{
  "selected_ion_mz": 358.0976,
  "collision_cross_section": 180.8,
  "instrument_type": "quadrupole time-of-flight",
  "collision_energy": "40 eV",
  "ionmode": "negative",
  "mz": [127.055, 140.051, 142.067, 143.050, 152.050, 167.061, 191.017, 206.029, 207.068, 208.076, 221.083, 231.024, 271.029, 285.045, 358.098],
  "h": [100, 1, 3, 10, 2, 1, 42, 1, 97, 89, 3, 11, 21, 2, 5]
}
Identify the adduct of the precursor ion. [M-H]-. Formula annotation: C16H17N5O3S. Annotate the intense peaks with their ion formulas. 271.029 C12H7N4O2S-, 191.017 C10H7O2S-, 127.055 C10H7-. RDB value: 11. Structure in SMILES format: CN(C)C(=O)Cn1cnc(NS(=O)(=O)c2cccc3ccccc23)n1.
